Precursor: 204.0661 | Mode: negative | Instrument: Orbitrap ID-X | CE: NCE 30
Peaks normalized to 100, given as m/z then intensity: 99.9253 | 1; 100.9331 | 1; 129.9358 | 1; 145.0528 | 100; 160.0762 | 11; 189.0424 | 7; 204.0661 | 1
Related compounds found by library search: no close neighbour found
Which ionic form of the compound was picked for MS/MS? [M-H]-
Neutral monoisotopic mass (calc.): 205.0739
Which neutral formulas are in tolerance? C9H13F2NS (-1.5 ppm), C6H12ClN5O (+1.7 ppm), C11H11NO3 (-2.5 ppm), C6H11F4NO2 (+3.8 ppm); 5 CHNOPSFCl formulas within 5 ppm
Identify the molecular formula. C11H11NO3
Assign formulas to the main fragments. 189.0424 C10H7NO3-; 160.0762 C10H10NO-; 145.0528 C9H7NO-
double_bond_equivalents: 7
Connectivity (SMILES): COc1ccc2[nH]c(C)c(C(=O)O)c2c1
